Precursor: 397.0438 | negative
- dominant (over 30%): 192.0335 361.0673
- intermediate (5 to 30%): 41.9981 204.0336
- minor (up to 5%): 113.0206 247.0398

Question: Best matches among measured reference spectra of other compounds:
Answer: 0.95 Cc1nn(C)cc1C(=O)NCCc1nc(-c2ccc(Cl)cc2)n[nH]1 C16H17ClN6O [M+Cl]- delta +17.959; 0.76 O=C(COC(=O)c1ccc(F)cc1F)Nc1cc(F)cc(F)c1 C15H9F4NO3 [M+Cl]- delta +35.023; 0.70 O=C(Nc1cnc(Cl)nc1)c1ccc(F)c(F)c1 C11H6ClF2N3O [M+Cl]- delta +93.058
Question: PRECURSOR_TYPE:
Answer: [M+Cl]-
Question: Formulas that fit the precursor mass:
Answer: C12H18F3O7P (+0.5 ppm), C17H13ClF2N4O (-0.5 ppm), C13H15FN2O9 (-4.9 ppm); 70 CHNOPSFCl formulas within 5 ppm
Question: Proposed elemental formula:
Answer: C17H13ClF2N4O
Question: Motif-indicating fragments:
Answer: 41.9981 = cyanate
Question: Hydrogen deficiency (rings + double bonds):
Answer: 12
Question: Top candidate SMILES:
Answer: O=C(NCCc1nc(-c2ccc(Cl)cc2)n[nH]1)c1cc(F)cc(F)c1
Question: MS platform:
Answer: Orbitrap ID-X
Question: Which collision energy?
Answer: stepped or merged NCE 15/20/60
